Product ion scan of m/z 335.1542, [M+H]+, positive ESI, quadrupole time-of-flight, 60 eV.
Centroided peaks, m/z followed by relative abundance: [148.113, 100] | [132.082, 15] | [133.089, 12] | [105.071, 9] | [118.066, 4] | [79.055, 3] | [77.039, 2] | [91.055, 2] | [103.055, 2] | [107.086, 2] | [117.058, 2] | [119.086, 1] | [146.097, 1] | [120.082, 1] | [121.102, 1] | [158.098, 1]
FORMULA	C16H22N4O2S
GROUPS	aniline nitrogen, sulfonamide, benzene ring, piperazine, pyrazole
SMILES	Cc1ccc(C)c(N2CCN(S(=O)(=O)c3ccnn3C)CC2)c1
NAME	1-(2,5-dimethylphenyl)-4-[(1-methyl-1H-pyrazol-5-yl)sulfonyl]piperazine
